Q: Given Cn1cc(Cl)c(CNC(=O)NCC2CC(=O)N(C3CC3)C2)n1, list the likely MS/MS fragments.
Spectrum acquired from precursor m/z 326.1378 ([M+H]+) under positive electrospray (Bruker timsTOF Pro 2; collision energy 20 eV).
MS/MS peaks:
mass = np.array([72.0814, 129.0219, 146.0486, 155.1186, 181.0976, 283.1321, 326.1385])
I = np.array([0.04, 1.00, 0.72, 0.40, 0.08, 0.05, 0.27])
